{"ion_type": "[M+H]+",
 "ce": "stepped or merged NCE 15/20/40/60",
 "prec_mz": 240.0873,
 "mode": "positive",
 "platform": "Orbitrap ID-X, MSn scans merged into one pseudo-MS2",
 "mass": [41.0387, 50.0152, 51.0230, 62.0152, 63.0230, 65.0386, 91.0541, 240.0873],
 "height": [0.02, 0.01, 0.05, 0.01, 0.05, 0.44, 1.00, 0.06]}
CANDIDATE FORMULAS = C7H9F4N5 (+2.6 ppm), C11H13NO5 (+2.7 ppm), C12H9N5O (-2.9 ppm), C9H15F2NO2S (+3.6 ppm); 6 CHNOPSFCl formulas within 5 ppm
FORMULA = C11H13NO5
FRAGMENTS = 91.0541 C7H7+
SMILES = NC(C(=O)O)C(OCc1ccccc1)C(=O)O
NAME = Dl-tboa
